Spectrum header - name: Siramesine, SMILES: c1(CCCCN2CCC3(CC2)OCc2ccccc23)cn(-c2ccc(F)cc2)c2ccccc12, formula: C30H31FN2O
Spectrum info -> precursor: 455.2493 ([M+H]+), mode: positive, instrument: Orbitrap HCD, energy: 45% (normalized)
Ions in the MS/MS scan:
58.0652,0.025 [C3H8N+]
70.0651,0.079 [C4H8N+]
84.0808,0.103 [C5H10N+]
143.0857,0.034 [C11H11+]
212.1440,0.037
224.0876,0.246 [C15H11FN+]
230.1546,0.111 [C15H20NO+]
238.1031,0.047 [C16H13FN+]
244.1702,0.023 [C16H22NO+]
264.1189,0.169 [C18H15FN+]
266.1346,1.000 [C18H17FN+]
